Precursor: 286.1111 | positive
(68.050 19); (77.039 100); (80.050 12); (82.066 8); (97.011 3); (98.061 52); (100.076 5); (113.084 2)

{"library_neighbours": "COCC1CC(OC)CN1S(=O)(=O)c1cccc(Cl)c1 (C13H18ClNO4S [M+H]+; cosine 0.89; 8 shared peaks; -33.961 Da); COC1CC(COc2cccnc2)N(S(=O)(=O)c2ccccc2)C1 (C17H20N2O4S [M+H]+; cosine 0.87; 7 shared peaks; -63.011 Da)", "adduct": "[M+H]+", "candidate_formulas": "C13H19NO4S (+1.2 ppm), C11H21F2NOS2 (+2.0 ppm), C7H20N5O3PS (+4.8 ppm), C9H19NO9 (-7.6 ppm), C11H22ClFNO2P (-7.9 ppm); 28 CHNOPSFCl formulas within 10 ppm", "formula": "C13H19NO4S", "smiles": "COCC1CC(OC)CN1S(=O)(=O)c1ccccc1", "instrument": "Bruker timsTOF Pro 2", "collision_energy": "60 eV", "ccs": "154.9"}
